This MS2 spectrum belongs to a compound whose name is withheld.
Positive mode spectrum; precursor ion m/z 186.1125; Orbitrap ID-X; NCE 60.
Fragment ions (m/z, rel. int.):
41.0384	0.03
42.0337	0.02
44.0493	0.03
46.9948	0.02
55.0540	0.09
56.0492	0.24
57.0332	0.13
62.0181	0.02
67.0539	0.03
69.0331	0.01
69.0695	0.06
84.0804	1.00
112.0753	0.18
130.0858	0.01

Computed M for [M+H]+: 186.1125 - 1.0073 = 185.1052
No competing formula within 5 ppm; C9H15NO3 fits at +0.2 ppm with RDBE 3.
Breaking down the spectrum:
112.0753 C6H10NO+, loss of C3H6O2
84.0804 C5H10N+, loss of C4H6O3; tetrahydropyridinium (piperidine type)
69.0695 C5H9+, loss of C4H7NO3
57.0332 C3H5O+, loss of C6H11NO2
56.0492 C3H6N+, loss of C6H10O3
55.0540 C4H7+, loss of C5H9NO3
44.0493 C2H6N+, loss of C7H10O3
Bond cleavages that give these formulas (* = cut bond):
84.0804 *C1CCCN(*)C1
57.0332 *C(=O)CC
The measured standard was 1-propionylpiperidine-3-carboxylic acid (C9H15NO3), SMILES C1(C(=O)O)CCCN(C(=O)CC)C1.
